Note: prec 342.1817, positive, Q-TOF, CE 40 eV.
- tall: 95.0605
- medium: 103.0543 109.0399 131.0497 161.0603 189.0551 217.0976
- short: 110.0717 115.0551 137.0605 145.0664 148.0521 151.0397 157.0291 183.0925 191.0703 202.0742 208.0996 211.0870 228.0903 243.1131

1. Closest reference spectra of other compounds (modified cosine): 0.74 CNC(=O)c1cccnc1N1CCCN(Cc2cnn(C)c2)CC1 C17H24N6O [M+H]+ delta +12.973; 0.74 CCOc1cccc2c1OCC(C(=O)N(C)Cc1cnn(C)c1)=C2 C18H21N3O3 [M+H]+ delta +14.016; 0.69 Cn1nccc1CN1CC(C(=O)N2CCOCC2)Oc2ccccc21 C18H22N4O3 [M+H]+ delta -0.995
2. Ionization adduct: [M+H]+
3. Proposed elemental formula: C19H23N3O3
4. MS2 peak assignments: 217.0976 C12H13N2O2+; 189.0551 C11H9O3+; 161.0603 C10H9O2+; 103.0543 C8H7+; 95.0605 C5H7N2+
5. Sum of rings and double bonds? 10
6. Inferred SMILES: COc1cccc2c1OCC(C(=O)N(Cc1cnn(C)c1)C(C)C)=C2
